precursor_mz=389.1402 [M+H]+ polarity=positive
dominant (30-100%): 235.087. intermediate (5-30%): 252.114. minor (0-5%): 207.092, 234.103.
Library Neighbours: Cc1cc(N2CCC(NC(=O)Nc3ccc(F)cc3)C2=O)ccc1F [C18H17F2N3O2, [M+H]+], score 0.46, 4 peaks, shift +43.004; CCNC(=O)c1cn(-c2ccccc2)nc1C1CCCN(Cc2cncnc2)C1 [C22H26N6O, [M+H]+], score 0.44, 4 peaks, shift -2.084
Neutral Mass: 388.1336
Formula: C22H17FN4O2
Smiles: O=C(Nc1ccccc1F)NC1N=C(c2ccccc2)c2ccccc2NC1=O
Instrument: Orbitrap ID-X
Collision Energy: 20% (normalized)
